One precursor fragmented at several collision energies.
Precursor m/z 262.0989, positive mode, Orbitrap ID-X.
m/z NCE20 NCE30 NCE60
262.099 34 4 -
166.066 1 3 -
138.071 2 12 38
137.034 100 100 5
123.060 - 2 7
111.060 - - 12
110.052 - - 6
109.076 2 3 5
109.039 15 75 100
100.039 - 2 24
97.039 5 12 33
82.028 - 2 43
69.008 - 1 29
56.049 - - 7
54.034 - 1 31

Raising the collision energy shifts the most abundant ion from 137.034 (C6H5N2O2+) to 109.039 (C5H5N2O+).
1. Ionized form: [M+H]+
2. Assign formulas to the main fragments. 138.071 C8H9FN+, 137.034 C6H5N2O2+, 111.060 C7H8F+, 109.039 C5H5N2O+, 97.039 C4H5N2O+
3. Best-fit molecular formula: C13H12FN3O2
4. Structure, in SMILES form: Cc1cc(NC(=O)Cn2cccnc2=O)ccc1F
